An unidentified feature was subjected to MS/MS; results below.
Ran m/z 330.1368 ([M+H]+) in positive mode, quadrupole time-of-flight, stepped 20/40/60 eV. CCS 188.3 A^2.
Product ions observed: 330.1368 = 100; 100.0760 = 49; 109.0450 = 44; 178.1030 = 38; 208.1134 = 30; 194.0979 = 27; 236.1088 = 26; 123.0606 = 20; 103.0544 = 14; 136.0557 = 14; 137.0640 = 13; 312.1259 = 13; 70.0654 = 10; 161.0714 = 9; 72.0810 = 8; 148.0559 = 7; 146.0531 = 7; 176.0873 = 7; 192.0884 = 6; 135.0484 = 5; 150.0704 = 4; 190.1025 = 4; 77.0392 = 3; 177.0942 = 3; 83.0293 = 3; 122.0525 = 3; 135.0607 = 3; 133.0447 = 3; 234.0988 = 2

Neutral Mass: 329.1288
Precursor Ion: C16H17FN5O2+
Fragments: 178.1030 C11H13FN+; 109.0450 C7H6F+; 100.0760 C5H10NO+
Diagnostic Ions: 109.0450 = fluorobenzyl; 100.0760 = methylene-morpholinium
Formula: C16H16FN5O2
Rdbe: 11
Groups: amide, nitrile, benzene ring, morpholine, aryl fluoride
Smiles: O=C(Cn1cnc(C#N)n1)N1CC(C)OC(c2ccc(F)cc2)C1
